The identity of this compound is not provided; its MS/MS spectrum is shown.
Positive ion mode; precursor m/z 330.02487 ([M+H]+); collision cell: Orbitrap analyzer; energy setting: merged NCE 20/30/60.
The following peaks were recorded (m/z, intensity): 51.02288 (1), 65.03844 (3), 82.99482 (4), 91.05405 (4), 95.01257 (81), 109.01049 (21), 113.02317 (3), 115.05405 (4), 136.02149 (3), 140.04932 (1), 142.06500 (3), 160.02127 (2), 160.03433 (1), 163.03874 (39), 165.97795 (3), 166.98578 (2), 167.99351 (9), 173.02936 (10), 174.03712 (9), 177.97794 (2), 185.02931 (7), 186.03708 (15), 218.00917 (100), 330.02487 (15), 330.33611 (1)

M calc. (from [M+H]+): 330.02487 - 1.0073 = 329.0176 Da
Candidates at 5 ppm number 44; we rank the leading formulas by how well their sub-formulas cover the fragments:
C16H11NO3S2 -1.3 ppm, 100%
C10H10F3NO6S -1.5 ppm, 98%
C9H14ClFN3O3PS +3.0 ppm, 95%
C12H7F3N3O3P -0.4 ppm, 91%
Of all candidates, C16H11NO3S2 explains the product ions best (-1.3 ppm, RDBE 12).
Diagnostic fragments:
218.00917 C11H8NS2+, loss of C5H4O3
167.99351 C7H6NS2+, loss of C9H6O3
163.03874 C9H7O3+, loss of C7H5NS2
95.01257 C5H3O2+, loss of C11H9NOS2
82.99482 C4H3S+, loss of C12H9NO3S
Substructure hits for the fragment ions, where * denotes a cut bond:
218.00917 *CC#CCSc1nc2ccccc2s1
167.99351 *Sc1nc2ccccc2s1
163.03874 *CC#CCOC(=O)c1ccco1
95.01257 *C(=O)c1ccco1
With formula C16H11NO3S2, the structure that explains the spectrum is O=C(OCC#CCSc1nc2ccccc2s1)c1ccco1.
Isomeric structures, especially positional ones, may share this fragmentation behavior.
